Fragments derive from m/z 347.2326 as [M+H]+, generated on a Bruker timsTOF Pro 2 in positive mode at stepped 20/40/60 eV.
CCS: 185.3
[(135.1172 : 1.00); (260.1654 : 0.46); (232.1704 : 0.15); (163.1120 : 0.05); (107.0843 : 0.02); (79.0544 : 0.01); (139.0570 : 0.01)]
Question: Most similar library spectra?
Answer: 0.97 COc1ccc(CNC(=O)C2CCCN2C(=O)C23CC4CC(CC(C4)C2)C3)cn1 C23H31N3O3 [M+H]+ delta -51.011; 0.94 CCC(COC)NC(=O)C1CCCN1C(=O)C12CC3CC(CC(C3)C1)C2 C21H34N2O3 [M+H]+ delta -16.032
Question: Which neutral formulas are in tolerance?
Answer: C20H30N2O3 (-0.9 ppm), C15H31ClN6O (+1.5 ppm), C13H27FN8O2 (+3.5 ppm), C17H31FN2O4 (-4.2 ppm), C21H28F2N2 (+9.4 ppm); 18 CHNOPSFCl formulas within 10 ppm
Question: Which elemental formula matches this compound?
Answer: C20H30N2O3
Question: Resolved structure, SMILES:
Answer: N1(C(=O)C2CCCN2C(=O)C23CC4CC(CC(C4)C2)C3)CCC(O)C1
